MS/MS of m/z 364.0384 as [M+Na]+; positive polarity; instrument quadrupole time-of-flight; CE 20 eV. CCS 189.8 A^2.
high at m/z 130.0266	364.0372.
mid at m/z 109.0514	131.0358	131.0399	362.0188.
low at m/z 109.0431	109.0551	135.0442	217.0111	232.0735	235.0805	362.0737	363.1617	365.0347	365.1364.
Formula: C15H16ClNO4S
Fragments: 130.0266 C6H5NNaO+
Smiles: CCCOc1cc(S(=O)(=O)Nc2ccccc2O)ccc1Cl
